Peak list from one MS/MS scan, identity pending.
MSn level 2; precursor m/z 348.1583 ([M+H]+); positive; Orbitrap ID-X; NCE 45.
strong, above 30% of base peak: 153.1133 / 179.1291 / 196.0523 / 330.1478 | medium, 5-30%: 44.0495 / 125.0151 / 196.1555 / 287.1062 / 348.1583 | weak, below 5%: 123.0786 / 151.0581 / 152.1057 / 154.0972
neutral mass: 347.1513
precursor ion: C17H23ClN5O+
fragments: 330.1478 C17H21ClN5+; 287.1062 C15H16ClN4+; 196.1555 C9H18N5+; 196.0523 C10H11ClNO+; 179.1291 C9H15N4+; 153.1133 C7H13N4+; 125.0151 C7H6Cl+; 44.0495 C2H6N+
neutral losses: H2O (water) to 330.1478
diagnostic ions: 125.0151 = chlorobenzyl
formula: C17H22ClN5O
rdbe: 9
groups: amide, benzene ring, pyrimidine, aryl chloride
smiles: Cc1cc(N(C)C)nc(NCCNC(=O)Cc2ccc(Cl)cc2)n1
